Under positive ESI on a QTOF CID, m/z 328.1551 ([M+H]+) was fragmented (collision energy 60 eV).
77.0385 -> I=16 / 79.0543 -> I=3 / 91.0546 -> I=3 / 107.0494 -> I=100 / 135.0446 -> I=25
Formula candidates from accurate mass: C19H21NO4 (+2.3 ppm), C9H19F2N7O4 (+3.6 ppm), C17H20F3NO2 (+9.8 ppm); 38 CHNOPSFCl formulas within 10 ppm
Based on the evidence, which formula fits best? C19H21NO4
Can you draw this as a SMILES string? CCN(Cc1ccc(C(=O)O)cc1)CC1COc2ccccc2O1
